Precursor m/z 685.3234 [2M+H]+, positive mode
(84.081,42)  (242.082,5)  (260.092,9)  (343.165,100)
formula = C19H22N2O4
name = piperidin-4-yl 3-(5-ethylfuran-2-amido)benzoate
smiles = CCc1ccc(C(=O)Nc2cccc(C(=O)OC3CCNCC3)c2)o1
instrument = Bruker timsTOF Pro 2
collision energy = stepped 20/40/60 eV
ccs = 276.4
